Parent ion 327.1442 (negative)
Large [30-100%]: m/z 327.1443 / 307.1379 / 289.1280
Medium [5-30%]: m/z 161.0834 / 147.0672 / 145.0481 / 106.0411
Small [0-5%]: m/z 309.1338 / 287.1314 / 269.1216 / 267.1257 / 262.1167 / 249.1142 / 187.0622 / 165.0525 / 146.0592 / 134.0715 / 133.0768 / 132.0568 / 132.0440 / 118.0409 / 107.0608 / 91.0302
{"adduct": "[M-H]-", "formula": "C15H19F3N4O", "fragments": "309.1338 C15H16F3N4-, 307.1379 C15H17F2N4O-, 289.1280 C12H16F3N4O-, 269.1216 C12H15F2N4O-, 161.0834 C8H9N4-, 147.0672 C7H7N4-, 145.0481 C7H7F2O-, 132.0568 C7H6N3-", "name": "1-[({2-methylpyrazolo[1,5-a]pyrazin-4-yl}amino)methyl]-3-(trifluoromethyl)cyclohexan-1-ol", "smiles": "Cc1cc2c(NCC3(O)CCCC(C(F)(F)F)C3)nccn2n1", "instrument": "Bruker timsTOF Pro 2", "collision_energy": "20/40/60 eV combined", "ccs": "174.2"}
